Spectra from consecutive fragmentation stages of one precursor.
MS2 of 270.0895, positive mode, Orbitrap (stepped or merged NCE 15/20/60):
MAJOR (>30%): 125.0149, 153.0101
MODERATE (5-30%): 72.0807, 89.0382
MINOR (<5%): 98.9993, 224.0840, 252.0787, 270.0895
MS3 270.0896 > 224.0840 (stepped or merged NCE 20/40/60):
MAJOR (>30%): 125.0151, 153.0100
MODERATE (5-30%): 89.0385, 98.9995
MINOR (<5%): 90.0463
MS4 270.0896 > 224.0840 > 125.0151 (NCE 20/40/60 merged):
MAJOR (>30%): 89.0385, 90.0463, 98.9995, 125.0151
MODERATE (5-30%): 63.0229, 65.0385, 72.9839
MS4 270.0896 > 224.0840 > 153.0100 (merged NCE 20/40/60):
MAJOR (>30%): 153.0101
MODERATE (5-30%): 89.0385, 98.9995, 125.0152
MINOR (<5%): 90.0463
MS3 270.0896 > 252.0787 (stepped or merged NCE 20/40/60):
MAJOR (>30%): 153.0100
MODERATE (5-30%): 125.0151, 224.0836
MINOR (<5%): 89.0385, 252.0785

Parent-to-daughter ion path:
C13H17ClNO3+ -(CH2O2)-> C12H15ClNO+ -(C5H9NO)-> C7H6Cl+
C13H17ClNO3+ -(CH2O2)-> C12H15ClNO+ -(C4H9N)-> C8H6ClO+
C13H17ClNO3+ -(H2O)-> C13H15ClNO2+
1. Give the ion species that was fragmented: [M+H]+
2. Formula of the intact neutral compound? C13H16ClNO3
3. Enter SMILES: CCC(C(=O)O)N(C)C(=O)c1ccc(C)cc1Cl
